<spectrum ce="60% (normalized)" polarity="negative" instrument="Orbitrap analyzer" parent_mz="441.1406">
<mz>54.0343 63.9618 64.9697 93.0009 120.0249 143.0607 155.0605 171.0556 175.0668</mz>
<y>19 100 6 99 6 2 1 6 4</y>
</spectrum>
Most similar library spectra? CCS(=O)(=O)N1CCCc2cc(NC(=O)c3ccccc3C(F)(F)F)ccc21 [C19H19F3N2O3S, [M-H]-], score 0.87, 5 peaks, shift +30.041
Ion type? [M-H]-
Neutral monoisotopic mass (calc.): 442.1475
Neutral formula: C22H23FN4O3S
Double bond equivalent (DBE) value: 13
Report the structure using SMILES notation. CCS(=O)(=O)N1CCCc2cc(NC(=O)c3cc(-c4ccc(F)cc4)nn3C)ccc21
